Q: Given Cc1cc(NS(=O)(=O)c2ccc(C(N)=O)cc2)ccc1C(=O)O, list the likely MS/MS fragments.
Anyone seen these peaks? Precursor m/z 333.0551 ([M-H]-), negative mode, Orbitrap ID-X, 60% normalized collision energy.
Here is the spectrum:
high (above 30% of base peak): 106.0657; 182.0967; 207.0919 | mid (5-30%): 41.9980; 93.0340; 105.0578; 180.0812; 225.1025
